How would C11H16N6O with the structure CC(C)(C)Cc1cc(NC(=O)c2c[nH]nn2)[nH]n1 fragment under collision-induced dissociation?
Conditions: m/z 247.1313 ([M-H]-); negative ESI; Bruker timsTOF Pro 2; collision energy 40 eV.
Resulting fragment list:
* pic 107.049 / 0.20
* pic 119.048 / 0.05
* pic 120.044 / 0.06
* pic 121.028 / 0.59
* pic 162.103 / 0.06
* pic 164.119 / 0.29
* pic 177.114 / 0.07
* pic 178.099 / 1.00
CCS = 164.0
